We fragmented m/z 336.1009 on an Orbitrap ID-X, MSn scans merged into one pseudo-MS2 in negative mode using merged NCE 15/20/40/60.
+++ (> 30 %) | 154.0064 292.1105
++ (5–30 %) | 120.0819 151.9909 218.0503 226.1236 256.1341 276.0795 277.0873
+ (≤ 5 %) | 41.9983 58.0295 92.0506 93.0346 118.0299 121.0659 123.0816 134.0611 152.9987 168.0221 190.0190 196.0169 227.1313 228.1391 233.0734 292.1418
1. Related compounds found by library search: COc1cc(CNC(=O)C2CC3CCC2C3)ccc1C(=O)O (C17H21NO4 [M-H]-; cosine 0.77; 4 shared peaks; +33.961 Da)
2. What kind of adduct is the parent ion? [M-H]-
3. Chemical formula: C17H20ClNO4
4. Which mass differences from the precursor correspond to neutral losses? CO2 (carbon dioxide) to 292.1105
5. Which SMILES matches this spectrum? COc1ccc(C(NC(=O)CC2=CCCCC2)C(=O)O)cc1Cl
